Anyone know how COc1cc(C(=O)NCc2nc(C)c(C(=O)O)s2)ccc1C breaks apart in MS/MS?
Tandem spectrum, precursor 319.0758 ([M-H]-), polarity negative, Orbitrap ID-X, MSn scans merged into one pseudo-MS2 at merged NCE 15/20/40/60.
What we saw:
# large (over 30%)
275.0857 [C14H15N2O2S-] 98.0070 [C4H4NS-] 70.9957 52.0191
# medium (5 to 30%)
203.0819
# small (up to 5%)
106.0425 [C7H6O-]
